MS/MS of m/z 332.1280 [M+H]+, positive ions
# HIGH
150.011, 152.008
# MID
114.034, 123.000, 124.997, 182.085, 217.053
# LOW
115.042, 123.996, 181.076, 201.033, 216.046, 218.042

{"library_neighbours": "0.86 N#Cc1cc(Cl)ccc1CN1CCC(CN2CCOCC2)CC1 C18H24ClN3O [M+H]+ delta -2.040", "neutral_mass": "331.1200", "candidate_formulas": "C16H18ClN5O (+2.2 ppm), C11H23F2N3O2S2 (+2.3 ppm), C14H22FN3OS2 (+5.7 ppm), C19H14FN5 (-7.9 ppm); 60 CHNOPSFCl formulas within 10 ppm", "formula": "C16H18ClN5O", "smiles": "COC1CC(c2nncn2C)N(Cc2ccc(Cl)cc2C#N)C1", "instrument": "Bruker timsTOF Pro 2", "collision_energy": "60 eV", "ccs": "175.1"}
